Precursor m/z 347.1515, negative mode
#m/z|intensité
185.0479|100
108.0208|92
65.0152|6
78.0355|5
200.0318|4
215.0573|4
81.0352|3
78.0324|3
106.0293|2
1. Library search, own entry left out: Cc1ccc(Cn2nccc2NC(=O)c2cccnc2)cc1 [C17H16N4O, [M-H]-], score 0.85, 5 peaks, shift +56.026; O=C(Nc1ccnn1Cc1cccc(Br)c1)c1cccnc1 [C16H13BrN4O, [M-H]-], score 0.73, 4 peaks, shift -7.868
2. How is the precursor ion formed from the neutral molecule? [M-H]-
3. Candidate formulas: C20H20N4O2 (+0.4 ppm), C14H27F3O4S (+1.6 ppm), C14H28ClF3N2S (-7.5 ppm); 60 CHNOPSFCl formulas within 10 ppm
4. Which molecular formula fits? C20H20N4O2
5. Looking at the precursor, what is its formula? C20H19N4O2-
6. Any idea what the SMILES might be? c1(NC(=O)c2cccnc2OC)ccnn1C1CCCc2ccccc21
7. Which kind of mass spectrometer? Bruker timsTOF Pro 2
8. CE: 60 eV
9. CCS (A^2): 186.9
